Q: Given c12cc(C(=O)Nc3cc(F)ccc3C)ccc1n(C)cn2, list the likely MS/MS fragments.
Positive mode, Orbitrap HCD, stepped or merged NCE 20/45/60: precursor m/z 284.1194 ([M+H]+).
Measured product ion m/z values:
92.049,0.063 C6H6N+
109.045,0.030 C7H6F+
124.056,0.043 C7H7FN+
131.060,0.164 C8H7N2+
132.068,0.597 C8H8N2+
133.076,0.063 C8H9N2+
149.071,0.040
159.055,0.104 C9H7N2O+
159.067,0.066
284.119,1.000 C16H15FN3O+
